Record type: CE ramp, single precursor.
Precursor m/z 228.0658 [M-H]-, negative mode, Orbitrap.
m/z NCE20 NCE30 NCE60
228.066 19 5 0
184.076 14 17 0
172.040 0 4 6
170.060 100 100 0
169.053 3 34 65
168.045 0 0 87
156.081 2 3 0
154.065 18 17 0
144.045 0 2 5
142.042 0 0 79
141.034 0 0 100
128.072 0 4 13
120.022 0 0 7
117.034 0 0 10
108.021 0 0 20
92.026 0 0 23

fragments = 184.076 C12H10NO-; 170.060 C11H8NO-; 169.053 C11H7NO-; 168.045 C11H6NO-; 154.065 C11H8N-; 92.026 C6H4O-
formula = C13H11NO3
smiles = COc1ccc(-c2cncc(C(=O)O)c2)cc1
